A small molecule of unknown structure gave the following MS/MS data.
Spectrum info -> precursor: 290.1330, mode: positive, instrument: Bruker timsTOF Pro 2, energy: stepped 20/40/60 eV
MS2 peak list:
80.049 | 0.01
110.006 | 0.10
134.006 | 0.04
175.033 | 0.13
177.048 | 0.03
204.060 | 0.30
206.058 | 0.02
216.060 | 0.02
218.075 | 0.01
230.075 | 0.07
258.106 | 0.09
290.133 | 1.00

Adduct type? [M+H]+
What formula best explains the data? C15H19N3OS
Give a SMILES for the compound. COC1CCN(c2cc(C)nc(-c3cccs3)n2)CC1
